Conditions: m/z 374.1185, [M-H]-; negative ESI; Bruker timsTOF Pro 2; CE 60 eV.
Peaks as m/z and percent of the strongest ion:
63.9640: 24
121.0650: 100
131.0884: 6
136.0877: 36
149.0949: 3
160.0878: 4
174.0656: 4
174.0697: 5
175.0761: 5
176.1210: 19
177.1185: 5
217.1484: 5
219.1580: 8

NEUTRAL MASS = 375.1253
CANDIDATE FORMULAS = C18H21N3O4S (+1.3 ppm), C16H26NO5PS (-3.1 ppm), C10H26ClN7O2S2 (-5.4 ppm), C10H20ClF2N7O4 (+6.5 ppm), C10H19F6N3O5 (+7.7 ppm); 101 CHNOPSFCl formulas within 10 ppm
FORMULA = C18H21N3O4S
SMILES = Cn1cc(NS(=O)(=O)c2cc(C(=O)O)cc3c2CCCC3)c(C2CC2)n1
